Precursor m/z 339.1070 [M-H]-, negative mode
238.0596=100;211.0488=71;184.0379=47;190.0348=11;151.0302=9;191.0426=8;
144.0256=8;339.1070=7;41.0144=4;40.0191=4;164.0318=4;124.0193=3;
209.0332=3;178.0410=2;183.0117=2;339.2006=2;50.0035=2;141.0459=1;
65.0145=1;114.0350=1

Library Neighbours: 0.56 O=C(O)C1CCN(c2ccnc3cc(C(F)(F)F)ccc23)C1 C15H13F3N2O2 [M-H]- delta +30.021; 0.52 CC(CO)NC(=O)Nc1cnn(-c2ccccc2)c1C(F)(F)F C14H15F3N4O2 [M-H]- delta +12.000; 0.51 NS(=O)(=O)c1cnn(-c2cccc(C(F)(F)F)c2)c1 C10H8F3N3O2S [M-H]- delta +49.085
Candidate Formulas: C20H18ClFN2 (+0.1 ppm), C12H19ClF6N2 (+0.5 ppm), C15H15F3N4O2 (-1.3 ppm), C11H21ClN4O6 (-2.0 ppm); 39 CHNOPSFCl formulas within 5 ppm
Formula: C15H15F3N4O2
Smiles: CC(CO)NC(=O)Nc1cnc(-c2cccc(C(F)(F)F)c2)cn1
Instrument: Orbitrap ID-X, MSn scans merged into one pseudo-MS2
Collision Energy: stepped or merged NCE 15/20/30/40/60
